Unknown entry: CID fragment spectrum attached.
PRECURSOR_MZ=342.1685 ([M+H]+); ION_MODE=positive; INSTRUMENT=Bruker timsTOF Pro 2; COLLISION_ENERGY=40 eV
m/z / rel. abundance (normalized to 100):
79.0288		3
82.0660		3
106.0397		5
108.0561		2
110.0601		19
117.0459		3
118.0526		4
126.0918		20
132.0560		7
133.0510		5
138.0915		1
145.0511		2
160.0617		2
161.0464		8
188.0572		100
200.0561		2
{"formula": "C16H19N7O2", "smiles": "N(C(=O)NCc1c(CC)noc1CC)c1cnn(-c2ncccn2)c1"}
